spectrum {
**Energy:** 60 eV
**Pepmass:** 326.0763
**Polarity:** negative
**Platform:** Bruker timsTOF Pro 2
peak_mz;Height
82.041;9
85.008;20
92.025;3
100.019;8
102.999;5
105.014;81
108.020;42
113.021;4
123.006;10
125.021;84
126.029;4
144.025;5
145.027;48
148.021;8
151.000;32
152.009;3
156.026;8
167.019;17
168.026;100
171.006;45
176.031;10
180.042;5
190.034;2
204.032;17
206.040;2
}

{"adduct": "[M-H]-", "formula": "C14H12F3N3O3", "fragments": "171.006 C8H2F3O-, 168.026 C8H4F2NO-, 167.019 C8H3F2NO-, 151.000 C8HF2O-, 145.027 C7H4F3-, 125.021 C7H3F2-, 108.020 C4H2N3O-, 105.014 C7H2F-", "smiles": "CCOC(=O)c1cc(NC(=O)Cc2cc(F)c(F)cc2F)[nH]n1", "name": "ethyl 5-[2-(2,4,5-trifluorophenyl)acetamido]-1H-pyrazole-3-carboxylate"}
